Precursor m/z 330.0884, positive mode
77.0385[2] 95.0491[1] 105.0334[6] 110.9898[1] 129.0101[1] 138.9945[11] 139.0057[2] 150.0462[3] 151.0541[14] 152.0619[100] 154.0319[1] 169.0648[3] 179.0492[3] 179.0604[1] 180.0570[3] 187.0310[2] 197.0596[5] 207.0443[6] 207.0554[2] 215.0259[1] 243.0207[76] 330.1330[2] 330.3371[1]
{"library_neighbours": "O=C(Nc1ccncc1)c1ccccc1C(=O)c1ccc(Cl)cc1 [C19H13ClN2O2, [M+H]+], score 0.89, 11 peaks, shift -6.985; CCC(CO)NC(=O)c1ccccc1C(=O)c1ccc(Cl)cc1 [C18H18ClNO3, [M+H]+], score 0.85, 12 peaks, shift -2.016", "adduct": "[M+H]+", "formula": "C18H16ClNO3", "precursor_ion": "C18H17ClNO3+", "smiles": "O=C(c1ccc(Cl)cc1)c1ccccc1C(=O)N1CCOCC1", "instrument": "Orbitrap ID-X, MSn scans merged into one pseudo-MS2", "collision_energy": "stepped or merged NCE 15/20/40/60"}
